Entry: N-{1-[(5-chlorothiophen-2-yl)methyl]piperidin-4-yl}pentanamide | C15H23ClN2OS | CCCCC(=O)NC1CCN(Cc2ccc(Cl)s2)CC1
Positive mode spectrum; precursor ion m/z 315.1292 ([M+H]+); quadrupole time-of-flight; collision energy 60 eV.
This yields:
- s [over 30%]: 130.972 [C5H4ClS+]
- m [5 to 30%]: 94.995 [C5H3S+], 87.000, 78.940
- w [up to 5%]: 96.003 [C5H4S+], 68.979
